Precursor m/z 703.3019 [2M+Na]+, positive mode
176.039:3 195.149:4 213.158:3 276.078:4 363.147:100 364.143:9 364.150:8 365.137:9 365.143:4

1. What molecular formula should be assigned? C17H25ClN2O3
2. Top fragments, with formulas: 195.149 C11H19N2O+
3. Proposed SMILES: CN(C)C(=O)CC1(O)CCCN(CCOc2ccc(Cl)cc2)C1
4. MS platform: Bruker timsTOF Pro 2
5. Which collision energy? 60 eV
6. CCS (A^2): 251.6
